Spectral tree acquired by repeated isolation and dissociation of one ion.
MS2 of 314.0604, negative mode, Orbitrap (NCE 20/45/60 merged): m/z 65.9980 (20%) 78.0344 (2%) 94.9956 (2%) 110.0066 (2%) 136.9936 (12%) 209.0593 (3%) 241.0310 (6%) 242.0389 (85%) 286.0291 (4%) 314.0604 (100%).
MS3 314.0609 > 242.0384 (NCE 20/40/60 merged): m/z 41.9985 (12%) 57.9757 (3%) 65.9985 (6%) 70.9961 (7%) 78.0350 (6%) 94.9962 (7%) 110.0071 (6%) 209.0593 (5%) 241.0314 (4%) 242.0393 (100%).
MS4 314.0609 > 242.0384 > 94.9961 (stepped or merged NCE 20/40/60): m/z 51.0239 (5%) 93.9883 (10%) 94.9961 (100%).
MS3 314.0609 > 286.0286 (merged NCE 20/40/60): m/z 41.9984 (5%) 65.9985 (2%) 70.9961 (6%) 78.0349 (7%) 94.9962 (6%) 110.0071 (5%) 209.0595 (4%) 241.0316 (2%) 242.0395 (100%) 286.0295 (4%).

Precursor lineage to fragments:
C15H12N3O3S- -(C3H4O2)-> C12H8N3OS-
C15H12N3O3S- -(C2H4)-> C13H8N3O3S-
ADDUCT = [M-H]-
FORMULA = C15H13N3O3S
SMILES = n1ccc(-c2nc3sc(C(=O)OCC)c(C)c3c(=O)[nH]2)cc1
